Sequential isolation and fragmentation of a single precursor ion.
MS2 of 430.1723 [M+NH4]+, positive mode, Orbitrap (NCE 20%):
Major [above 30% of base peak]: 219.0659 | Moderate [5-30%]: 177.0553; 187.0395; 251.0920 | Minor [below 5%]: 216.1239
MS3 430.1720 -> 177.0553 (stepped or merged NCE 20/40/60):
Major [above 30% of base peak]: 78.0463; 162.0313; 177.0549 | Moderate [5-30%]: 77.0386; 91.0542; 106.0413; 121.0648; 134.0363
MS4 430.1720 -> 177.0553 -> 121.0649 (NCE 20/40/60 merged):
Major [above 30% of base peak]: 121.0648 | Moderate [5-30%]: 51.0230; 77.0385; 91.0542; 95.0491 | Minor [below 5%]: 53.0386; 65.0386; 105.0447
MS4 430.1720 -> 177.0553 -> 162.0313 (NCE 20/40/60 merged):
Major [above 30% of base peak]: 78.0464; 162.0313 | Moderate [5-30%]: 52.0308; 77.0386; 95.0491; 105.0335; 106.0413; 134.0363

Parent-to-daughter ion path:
C19H28NO10+ -(C9H19NO7)-> C10H9O3+ -(C2O2)-> C8H9O+
C19H28NO10+ -(C9H19NO7)-> C10H9O3+ -(CH3)-> C9H6O3+
Assigned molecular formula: C19H24O10
Enter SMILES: COC(=O)CCc1cc2ccoc2c(OC)c1OC1OC(CO)C(O)C(O)C1O
Name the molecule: Cnidioside B methyl ester
